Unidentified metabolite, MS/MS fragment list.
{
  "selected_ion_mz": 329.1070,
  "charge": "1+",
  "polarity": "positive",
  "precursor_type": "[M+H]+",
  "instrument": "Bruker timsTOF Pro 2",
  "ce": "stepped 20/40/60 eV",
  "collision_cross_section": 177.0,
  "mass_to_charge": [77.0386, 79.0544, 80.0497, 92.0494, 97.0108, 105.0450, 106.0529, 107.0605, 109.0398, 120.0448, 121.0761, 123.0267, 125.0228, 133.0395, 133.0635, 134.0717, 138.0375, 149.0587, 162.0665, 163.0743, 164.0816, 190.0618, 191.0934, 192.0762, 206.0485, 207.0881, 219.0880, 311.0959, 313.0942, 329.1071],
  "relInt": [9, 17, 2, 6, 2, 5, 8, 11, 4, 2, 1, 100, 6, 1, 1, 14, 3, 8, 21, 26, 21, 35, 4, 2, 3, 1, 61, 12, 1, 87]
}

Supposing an [M+H]+ ion, M works out to 329.1070 - 1.0073 = 328.0997 Da.
69 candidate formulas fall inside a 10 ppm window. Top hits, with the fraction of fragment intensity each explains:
C8H18ClFN8OS +0.1 ppm, 83%
C16H16N4O2S +1.0 ppm, 98%
C13H17FN4O3S -2.5 ppm, 94%
C9H13FN10OS +5.7 ppm, 97%
Formula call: C16H16N4O2S | +1.0 ppm | RDBE 11
Annotated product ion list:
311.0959 C16H15N4OS+, loss of water (H2O)
219.0880 C10H11N4O2+, loss of C6H6S
191.0934 C9H11N4O+, loss of C7H6OS
190.0618 C9H8N3O2+, loss of C7H9NS
164.0816 C8H10N3O+, loss of C8H7NOS
162.0665 C8H8N3O+, loss of C8H9NOS
138.0375 C7H8NS+, loss of C9H9N3O2
134.0717 C7H8N3+, loss of C9H9NO2S
123.0267 C7H7S+, loss of C9H10N4O2
Structural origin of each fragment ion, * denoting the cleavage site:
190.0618 *C(=O)c1cc(C)nc2c1c(=O)[nH]n2C
164.0816 *c1cc(C)nc2c1c(=O)[nH]n2C
162.0665 *c1cc(C)nc2c1c(=O)[nH]n2C
138.0375 *N1CCc2sccc2C1
Structure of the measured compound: 1,6-dimethyl-4-{4H,5H,6H,7H-thieno[3,2-c]pyridine-5-carbonyl}-1H,2H,3H-pyrazolo[3,4-b]pyridin-3-one, C16H16N4O2S, Cc1cc(C(=O)N2CCc3sccc3C2)c2c(=O)[nH]n(C)c2n1.
